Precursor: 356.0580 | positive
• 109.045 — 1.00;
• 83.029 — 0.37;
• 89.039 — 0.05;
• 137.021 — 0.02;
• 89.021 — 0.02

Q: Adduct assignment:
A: [M+H]+
Q: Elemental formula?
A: C13H13F4NO4S
Q: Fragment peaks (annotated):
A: 109.045 C7H6F+; 89.039 C7H5+
Q: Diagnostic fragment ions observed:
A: 109.045 = fluorobenzyl
Q: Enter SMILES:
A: Cc1cc(F)cc(S(=O)(=O)N2CC(C(=O)O)C(C(F)(F)F)C2)c1
Q: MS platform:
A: Bruker timsTOF Pro 2
Q: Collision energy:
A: 60 eV
Q: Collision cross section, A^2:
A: 167.1
